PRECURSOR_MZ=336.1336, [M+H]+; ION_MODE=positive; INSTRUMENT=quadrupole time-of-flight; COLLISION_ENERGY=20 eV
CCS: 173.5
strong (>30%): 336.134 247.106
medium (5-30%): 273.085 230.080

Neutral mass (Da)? 335.1257. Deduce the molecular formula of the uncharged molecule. C14H17F4N3O2. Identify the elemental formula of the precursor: C14H18F4N3O2+. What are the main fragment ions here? 273.085 C12H12F3N2O2+. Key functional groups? aniline nitrogen; urea; benzene ring; pyrrolidine; trifluoromethyl. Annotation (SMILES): O=C(NCCF)NC1CCN(c2cccc(OC(F)(F)F)c2)C1.
